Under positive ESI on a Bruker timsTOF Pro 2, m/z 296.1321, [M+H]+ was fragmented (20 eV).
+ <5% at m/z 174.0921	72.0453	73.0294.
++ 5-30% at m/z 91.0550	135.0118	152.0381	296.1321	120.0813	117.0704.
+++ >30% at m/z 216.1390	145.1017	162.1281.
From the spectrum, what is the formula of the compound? C15H21NO3S
Annotated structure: CS(=O)(=O)CCC(=O)NC(Cc1ccccc1)C1CC1
